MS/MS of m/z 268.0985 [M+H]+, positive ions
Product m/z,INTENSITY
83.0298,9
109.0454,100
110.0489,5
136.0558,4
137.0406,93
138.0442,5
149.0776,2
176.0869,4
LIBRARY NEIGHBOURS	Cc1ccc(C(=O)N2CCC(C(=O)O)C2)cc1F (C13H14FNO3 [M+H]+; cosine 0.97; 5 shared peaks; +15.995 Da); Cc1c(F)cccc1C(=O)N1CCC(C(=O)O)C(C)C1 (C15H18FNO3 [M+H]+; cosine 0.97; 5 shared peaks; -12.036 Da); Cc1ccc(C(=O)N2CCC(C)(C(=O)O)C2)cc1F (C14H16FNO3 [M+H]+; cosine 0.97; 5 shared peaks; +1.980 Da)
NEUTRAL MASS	267.0907
CANDIDATE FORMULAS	C13H14FNO4 (+2.0 ppm), C7H18N5O2PS (-2.5 ppm), C13H15ClFN3 (-9.8 ppm); 20 CHNOPSFCl formulas within 10 ppm
FORMULA	C13H14FNO4
SMILES	Cc1c(F)cccc1C(=O)NC1(C(=O)O)CCOC1
NAME	3-(3-fluoro-2-methylbenzamido)oxolane-3-carboxylic acid
INSTRUMENT	Bruker timsTOF Pro 2
COLLISION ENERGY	40 eV
CCS	155.9
